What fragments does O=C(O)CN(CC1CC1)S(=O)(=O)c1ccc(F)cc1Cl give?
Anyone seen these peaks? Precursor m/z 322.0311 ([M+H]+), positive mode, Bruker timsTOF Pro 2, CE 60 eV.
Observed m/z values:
#1 m/z 74.016 I 4 C6H2+
#2 m/z 108.984 I 27 C6H2Cl+
#3 m/z 116.990 I 12
#4 m/z 128.991 I 100 C6H3ClF+
#5 m/z 144.986 I 15
#6 m/z 156.997 I 13
CCS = 162.9
